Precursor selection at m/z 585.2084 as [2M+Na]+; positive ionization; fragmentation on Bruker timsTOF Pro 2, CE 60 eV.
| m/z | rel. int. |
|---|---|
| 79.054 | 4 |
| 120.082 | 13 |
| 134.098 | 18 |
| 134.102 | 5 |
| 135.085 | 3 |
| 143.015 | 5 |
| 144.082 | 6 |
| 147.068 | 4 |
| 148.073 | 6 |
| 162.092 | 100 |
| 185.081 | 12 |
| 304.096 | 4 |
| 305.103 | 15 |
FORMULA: C14H19NO3S
GROUPS: aniline nitrogen, sulfonamide, benzene ring
SMILES: Cc1cc(C)c2c(c1)N(S(=O)(=O)C1(C)CC1)CCO2
